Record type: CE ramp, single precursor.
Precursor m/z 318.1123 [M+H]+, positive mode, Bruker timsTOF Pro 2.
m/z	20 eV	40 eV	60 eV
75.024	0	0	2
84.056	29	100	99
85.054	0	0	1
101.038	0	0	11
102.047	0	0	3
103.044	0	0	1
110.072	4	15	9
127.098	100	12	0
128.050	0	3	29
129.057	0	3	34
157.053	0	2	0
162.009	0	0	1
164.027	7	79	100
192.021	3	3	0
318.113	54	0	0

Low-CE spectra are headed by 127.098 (C5H11N4+); high-CE spectra are headed by 164.027 (C9H7ClN+).
Q: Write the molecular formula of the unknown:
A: C15H16ClN5O
Q: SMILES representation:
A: CC(NC(=O)Cc1c[nH]c2cc(Cl)ccc12)c1nncn1C
